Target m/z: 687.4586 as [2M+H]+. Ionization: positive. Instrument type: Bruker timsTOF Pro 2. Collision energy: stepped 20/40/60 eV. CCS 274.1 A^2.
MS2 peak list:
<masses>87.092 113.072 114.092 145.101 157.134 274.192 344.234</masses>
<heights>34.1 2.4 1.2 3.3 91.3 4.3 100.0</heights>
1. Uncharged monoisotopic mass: 343.2260
2. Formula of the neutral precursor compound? C20H29N3O2
3. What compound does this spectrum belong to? N-(3-methyl-3-phenylcyclobutyl)-4-(2-methylpropanoyl)piperazine-1-carboxamide
4. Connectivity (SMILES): CC(C)C(=O)N1CCN(C(=O)NC2CC(C)(c3ccccc3)C2)CC1
